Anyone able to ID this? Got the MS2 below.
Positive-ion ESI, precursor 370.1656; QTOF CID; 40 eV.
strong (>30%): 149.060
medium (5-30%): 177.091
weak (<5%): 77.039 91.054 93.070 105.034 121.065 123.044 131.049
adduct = [M+H]+
precursor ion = C21H24NO5+
fragments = 177.091 C11H13O2+, 149.060 C9H9O2+, 123.044 C7H7O2+, 121.065 C8H9O+
formula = C21H23NO5
rdbe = 11
smiles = c12cc(C(C)(C)C(=O)NCc3ccc4c(c3)OCCO4)ccc1OCCO2
name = 2-(2,3-dihydro-1,4-benzodioxin-6-yl)-N-[(2,3-dihydro-1,4-benzodioxin-6-yl)methyl]-2-methylpropanamide
